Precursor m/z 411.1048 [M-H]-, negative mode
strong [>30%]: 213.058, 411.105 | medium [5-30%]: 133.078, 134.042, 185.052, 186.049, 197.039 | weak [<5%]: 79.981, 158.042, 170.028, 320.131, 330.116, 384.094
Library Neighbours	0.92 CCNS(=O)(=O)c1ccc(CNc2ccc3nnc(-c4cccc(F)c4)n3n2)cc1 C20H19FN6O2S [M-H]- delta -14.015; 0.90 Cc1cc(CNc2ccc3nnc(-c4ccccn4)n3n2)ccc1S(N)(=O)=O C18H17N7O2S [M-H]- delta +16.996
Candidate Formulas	C17H26ClFO6S (-0.5 ppm), C19H17FN6O2S (+0.7 ppm), C14H20F4N6S2 (-1.5 ppm), C9H20F4N8O2S2 (+8.2 ppm), C11H24F3N4O5PS (-8.8 ppm); 228 CHNOPSFCl formulas within 10 ppm
Formula	C19H17FN6O2S
Smiles	Cc1cc(CNc2ccc3nnc(-c4ccc(F)cc4)n3n2)ccc1S(N)(=O)=O
Instrument	Bruker timsTOF Pro 2
Collision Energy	20/40/60 eV combined
Ccs	192.9
